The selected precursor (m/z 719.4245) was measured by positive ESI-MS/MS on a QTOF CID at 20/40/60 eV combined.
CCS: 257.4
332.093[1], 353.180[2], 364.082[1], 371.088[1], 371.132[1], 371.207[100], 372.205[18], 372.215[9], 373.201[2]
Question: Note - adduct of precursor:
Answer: [2M+Na]+
Question: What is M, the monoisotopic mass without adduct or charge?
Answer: 348.2161
Question: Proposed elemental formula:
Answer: C18H28N4O3
